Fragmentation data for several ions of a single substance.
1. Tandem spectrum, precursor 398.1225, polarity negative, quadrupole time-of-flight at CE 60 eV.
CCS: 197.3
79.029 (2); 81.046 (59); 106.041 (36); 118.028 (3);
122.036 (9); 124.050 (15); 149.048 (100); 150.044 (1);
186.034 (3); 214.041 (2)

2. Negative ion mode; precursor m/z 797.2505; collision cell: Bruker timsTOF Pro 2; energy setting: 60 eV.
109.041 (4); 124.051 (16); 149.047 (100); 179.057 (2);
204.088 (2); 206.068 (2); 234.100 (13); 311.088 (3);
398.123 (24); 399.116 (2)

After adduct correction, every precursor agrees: 399.1298 from 398.1225 as [M-H]-; 399.1289 from 797.2505 as [2M-H]-.
Q: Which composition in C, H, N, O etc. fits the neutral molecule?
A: C17H17N7O5
Q: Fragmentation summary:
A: from the [2M-H]- precursor, 234.100 C10H12N5O2-, 149.047 C6H5N4O-, 124.051 C5H6N3O-, 109.041 C5H5N2O-
Q: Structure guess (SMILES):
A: Cn1cc(-c2nc(C3COCCN3C(=O)Nc3cccc([N+](=O)[O-])c3)no2)cn1
